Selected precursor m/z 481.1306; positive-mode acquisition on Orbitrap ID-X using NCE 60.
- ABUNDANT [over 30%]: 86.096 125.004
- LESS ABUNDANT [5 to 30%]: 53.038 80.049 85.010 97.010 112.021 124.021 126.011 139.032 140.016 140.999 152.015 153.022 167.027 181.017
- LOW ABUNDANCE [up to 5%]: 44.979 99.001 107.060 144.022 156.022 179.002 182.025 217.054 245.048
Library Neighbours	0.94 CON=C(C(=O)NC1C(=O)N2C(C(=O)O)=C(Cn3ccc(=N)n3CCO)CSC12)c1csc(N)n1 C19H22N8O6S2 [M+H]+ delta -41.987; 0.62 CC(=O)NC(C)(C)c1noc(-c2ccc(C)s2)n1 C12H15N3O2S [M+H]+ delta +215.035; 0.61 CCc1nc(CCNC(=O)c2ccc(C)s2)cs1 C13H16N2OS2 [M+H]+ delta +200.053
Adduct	[M]+
Formula	C19H25N6O5S2+
Class	Lactams / Beta lactams
Groups	carboxylic acid, amide, lactam, quaternary ammonium, thioether, pyrrolidine, thiazole
Smiles	OC(=O)C1=C(C[N+]2(C)CCCC2)CSC2C(NC(=O)C(=NOC)c3csc(N)n3)C(=O)N12
Name	cefepime
